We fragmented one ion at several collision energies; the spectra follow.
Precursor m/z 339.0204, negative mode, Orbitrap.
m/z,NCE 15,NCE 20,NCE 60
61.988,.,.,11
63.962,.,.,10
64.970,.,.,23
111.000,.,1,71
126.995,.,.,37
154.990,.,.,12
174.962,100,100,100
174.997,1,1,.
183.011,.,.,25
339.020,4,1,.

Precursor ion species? [M-H]-. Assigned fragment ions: 174.962 C6H4ClO2S-; 111.000 C6H4Cl-; 64.970 HO2S-; 63.962 O2S-. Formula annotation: C14H13ClN2O4S. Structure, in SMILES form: c1(Cl)cccc(S(=O)(=O)N(CC(=O)O)Cc2ccccn2)c1.
